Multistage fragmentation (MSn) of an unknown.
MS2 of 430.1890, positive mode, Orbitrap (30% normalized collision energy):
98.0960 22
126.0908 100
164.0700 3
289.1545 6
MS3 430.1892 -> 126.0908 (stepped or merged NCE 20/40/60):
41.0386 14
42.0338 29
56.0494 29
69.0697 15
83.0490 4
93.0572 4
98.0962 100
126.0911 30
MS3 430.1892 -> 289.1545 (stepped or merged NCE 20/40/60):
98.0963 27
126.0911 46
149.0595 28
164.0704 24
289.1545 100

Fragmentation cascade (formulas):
C23H29ClN3O3+ -(C16H17ClN2O2)-> C7H12NO+
C23H29ClN3O3+ -(C7H8ClN)-> C16H21N2O3+
ADDUCT: [M+H]+
FORMULA: C23H28ClN3O3
NAME: N1-(3-CHLORO-4-METHYLPHENYL)-N4-[(3-METHOXYPHENYL)METHYL]-4-METHYLPIPERIDINE-1,4-DICARBOXAMIDE
SMILES: COc1cccc(CNC(=O)C2(C)CCN(C(=O)Nc3ccc(C)c(Cl)c3)CC2)c1
